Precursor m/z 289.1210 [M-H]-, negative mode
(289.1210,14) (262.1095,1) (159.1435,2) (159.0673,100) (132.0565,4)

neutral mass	290.1280
candidate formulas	C13H23O5P (-0.1 ppm), C16H14N6 (+1.0 ppm), C8H15F5N6 (+1.5 ppm), C9H20F2N2O6 (-2.3 ppm), C9H19N6O3P (+9.1 ppm); 27 CHNOPSFCl formulas within 10 ppm
formula	C16H14N6
fragments	159.0673 C8H7N4-
smiles	C(#N)c1ccc(CNc2ccc3nnc(C4CC4)n3n2)cc1
instrument	Bruker timsTOF Pro 2
collision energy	20 eV
ccs	172.8
